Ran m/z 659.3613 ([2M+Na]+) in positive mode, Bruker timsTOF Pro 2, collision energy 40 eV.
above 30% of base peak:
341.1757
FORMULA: C17H23FN4O
